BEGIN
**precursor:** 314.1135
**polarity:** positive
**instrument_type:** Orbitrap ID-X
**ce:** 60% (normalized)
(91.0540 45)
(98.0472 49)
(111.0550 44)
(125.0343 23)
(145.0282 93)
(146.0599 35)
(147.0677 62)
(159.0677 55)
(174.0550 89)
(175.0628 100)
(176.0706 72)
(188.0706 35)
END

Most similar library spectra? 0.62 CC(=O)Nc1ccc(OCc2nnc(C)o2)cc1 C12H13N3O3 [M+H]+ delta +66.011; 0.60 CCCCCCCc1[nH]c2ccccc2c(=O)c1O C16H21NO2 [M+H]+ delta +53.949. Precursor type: [M+H]+. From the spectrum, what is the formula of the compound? C16H15N3O4. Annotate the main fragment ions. 176.0706 C10H10NO2+, 175.0628 C10H9NO2+, 174.0550 C10H8NO2+, 159.0677 C10H9NO+, 147.0677 C9H9NO+, 145.0282 C9H5O2+, 111.0550 C5H7N2O+, 98.0472 C4H6N2O+. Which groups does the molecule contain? amide, benzene ring, pyridine. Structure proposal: Cc1cc(NC(=O)COc2cccc3c(=O)n(C)ccc23)no1.
